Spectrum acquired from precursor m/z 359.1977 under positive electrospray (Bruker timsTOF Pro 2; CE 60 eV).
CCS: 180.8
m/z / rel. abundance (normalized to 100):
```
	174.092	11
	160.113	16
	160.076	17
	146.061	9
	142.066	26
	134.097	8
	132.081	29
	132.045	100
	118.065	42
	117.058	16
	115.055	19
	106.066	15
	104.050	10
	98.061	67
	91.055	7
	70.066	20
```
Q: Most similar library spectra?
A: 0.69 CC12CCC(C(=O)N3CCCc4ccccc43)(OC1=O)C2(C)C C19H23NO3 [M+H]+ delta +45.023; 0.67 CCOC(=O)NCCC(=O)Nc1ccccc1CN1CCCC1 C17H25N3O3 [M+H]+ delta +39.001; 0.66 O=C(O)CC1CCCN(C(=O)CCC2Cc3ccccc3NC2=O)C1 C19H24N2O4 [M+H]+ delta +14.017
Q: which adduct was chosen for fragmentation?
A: [M+H]+
Q: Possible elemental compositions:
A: C13H26N8O2S (+1.3 ppm), C14H28F2N2O6 (-3.1 ppm), C20H26N2O4 (+3.3 ppm), C20H26F4O (-4.3 ppm), C15H27ClN6O2 (+5.6 ppm); 54 CHNOPSFCl formulas within 10 ppm
Q: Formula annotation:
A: C20H26N2O4
Q: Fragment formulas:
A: 142.066 C10H8N+, 132.081 C9H10N+, 132.045 C8H6NO+, 118.065 C8H8N+, 98.061 C5H8NO+
Q: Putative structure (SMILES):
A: CC(C)C(OC(=O)C1CCC(=O)NC1)C(=O)N1CCCc2ccccc21
Q: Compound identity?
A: 3-methyl-1-oxo-1-(1,2,3,4-tetrahydroquinolin-1-yl)butan-2-yl 6-oxopiperidine-3-carboxylate
